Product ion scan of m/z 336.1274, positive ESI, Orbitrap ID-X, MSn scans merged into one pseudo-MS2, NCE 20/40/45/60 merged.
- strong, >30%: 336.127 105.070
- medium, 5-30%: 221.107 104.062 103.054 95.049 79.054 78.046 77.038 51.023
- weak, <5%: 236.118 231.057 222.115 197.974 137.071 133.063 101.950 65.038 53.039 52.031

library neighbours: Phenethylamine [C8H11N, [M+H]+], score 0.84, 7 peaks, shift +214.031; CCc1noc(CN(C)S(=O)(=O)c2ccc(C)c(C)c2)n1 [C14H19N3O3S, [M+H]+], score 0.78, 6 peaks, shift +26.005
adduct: [M+H]+
neutral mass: 335.1205
formula: C18H17N5S
fragments: 105.070 C8H9+; 104.062 C8H8+; 77.038 C6H5+
rdbe: 13
smiles: Cc1ccccc1CNc1ccc(-c2nn3c(C)nnc3s2)cc1
